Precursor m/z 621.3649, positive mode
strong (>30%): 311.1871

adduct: [2M+H]+
formula: C18H22N4O
fragments: 311.1871 C18H23N4O+
instrument: Bruker timsTOF Pro 2
collision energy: 20 eV
ccs: 251.3
